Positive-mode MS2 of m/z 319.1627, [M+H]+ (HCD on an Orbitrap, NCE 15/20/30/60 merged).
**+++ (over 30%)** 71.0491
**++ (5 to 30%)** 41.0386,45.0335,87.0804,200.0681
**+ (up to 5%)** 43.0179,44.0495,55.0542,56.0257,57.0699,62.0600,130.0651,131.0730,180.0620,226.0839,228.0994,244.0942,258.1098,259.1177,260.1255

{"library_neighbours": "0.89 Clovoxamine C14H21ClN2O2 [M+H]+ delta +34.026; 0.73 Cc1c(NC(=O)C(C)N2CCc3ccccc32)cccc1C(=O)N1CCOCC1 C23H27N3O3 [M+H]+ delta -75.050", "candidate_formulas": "C15H21F3N2O2 (-0.3 ppm), C8H21F3N8S (-2.4 ppm), C7H24Cl2N10 (-2.6 ppm), C18H23FN2S (-3.7 ppm), C11H23N6O3P (-4.7 ppm); 17 CHNOPSFCl formulas within 5 ppm", "formula": "C15H21F3N2O2", "class": "Benzenoids > Benzene and substituted derivatives > Trifluoromethylbenzenes", "name": "fluvoxamine", "smiles": "COCCCCC(=NOCCN)c1ccc(C(F)(F)F)cc1"}
